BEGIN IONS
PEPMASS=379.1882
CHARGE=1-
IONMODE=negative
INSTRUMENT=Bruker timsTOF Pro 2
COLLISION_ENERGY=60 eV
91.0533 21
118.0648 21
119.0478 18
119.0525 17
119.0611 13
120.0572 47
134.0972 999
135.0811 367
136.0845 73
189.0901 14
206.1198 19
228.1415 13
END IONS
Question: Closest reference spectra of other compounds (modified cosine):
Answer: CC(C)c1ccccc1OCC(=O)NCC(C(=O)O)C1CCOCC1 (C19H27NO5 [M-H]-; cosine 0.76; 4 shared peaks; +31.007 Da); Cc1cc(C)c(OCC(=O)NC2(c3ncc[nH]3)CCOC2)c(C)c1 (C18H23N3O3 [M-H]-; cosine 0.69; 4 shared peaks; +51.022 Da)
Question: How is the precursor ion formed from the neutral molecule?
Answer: [M+HCOO]-
Question: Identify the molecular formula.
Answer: C18H26N2O4
Question: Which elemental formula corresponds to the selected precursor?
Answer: C19H27N2O6-
Question: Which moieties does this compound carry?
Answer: amide; alcohol; benzene ring; piperidine
Question: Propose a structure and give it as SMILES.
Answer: CC(Oc1cccc(C(C)C)c1)C(=O)N1CCC(O)(C(N)=O)CC1
Question: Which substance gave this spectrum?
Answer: 4-hydroxy-1-{2-[3-(propan-2-yl)phenoxy]propanoyl}piperidine-4-carboxamide
